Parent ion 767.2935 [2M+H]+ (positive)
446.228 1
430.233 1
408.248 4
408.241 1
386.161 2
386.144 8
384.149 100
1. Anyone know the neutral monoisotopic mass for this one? 383.1416
2. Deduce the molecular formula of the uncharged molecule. C19H21N5O2S
3. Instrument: Bruker timsTOF Pro 2
4. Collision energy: 20 eV
5. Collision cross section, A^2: 266.6
